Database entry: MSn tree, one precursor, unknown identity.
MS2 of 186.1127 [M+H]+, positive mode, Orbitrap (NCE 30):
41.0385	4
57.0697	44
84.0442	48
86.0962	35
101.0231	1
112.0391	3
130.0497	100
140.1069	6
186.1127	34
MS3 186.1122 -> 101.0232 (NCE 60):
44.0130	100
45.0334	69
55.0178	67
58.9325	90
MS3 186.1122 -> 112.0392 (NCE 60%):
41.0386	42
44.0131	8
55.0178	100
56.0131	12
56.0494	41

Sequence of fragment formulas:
C9H16NO3+ -(C5H11N)-> C4H5O3+
C9H16NO3+ -(C4H10O)-> C5H6NO2+
Predicted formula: C9H15NO3. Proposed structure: CC(C)CN1CC(C(=O)O)CC1=O.
